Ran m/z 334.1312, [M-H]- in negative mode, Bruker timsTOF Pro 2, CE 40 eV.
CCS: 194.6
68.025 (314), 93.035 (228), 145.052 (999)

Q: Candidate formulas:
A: C18H17N5O2 (+0.8 ppm), C15H21ClF3N3 (+2.6 ppm), C10H21N7O4S (+2.7 ppm), C13H23FN3O4P (-7.6 ppm); 48 CHNOPSFCl formulas within 10 ppm
Q: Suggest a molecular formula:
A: C18H17N5O2
Q: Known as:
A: N-(2,3,4,5-tetrahydro-1-benzoxepin-5-yl)-2-(1H-1,2,4-triazol-1-yl)pyridine-4-carboxamide
Q: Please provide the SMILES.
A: O=C(NC1CCCOc2ccccc21)c1ccnc(-n2cncn2)c1
